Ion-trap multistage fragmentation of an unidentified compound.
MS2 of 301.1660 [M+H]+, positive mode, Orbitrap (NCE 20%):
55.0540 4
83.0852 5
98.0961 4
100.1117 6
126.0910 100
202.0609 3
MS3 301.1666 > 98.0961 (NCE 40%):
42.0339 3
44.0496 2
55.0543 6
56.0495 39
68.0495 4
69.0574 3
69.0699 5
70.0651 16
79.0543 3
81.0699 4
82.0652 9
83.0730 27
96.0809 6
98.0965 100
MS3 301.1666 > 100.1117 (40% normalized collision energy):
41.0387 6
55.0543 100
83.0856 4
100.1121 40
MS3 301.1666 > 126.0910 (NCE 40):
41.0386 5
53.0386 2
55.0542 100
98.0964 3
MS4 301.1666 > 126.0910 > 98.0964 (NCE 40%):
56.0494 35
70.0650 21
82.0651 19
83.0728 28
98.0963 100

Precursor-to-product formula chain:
C16H21N4O2+ -(C10H9N3O2)-> C6H12N+
C16H21N4O2+ -(C10H7N3O2)-> C6H14N+
C16H21N4O2+ -(C9H9N3O)-> C7H12NO+ -(CO)-> C6H12N+
formula	C16H20N4O2
smiles	Cc1nc(-c2ccccc2NC(=O)N2CCCCCC2)no1
